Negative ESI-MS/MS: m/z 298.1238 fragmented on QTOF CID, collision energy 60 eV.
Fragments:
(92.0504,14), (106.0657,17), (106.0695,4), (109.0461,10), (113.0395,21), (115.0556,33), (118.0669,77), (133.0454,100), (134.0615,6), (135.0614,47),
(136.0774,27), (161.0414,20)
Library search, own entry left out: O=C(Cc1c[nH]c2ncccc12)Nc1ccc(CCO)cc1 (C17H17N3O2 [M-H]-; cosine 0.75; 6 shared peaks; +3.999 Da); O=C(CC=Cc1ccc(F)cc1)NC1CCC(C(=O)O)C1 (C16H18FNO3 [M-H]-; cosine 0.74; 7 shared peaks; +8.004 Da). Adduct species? [M-H]-. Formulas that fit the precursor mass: C21H17NO (+0.2 ppm), C18H18FNO2 (-3.6 ppm), C8H19F2N7OS (-9.7 ppm); 30 CHNOPSFCl formulas within 10 ppm. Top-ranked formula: C18H18FNO2. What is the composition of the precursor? C18H17FNO2-. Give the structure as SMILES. O=C(Nc1ccc(CCO)cc1)C1CC1c1cccc(F)c1.
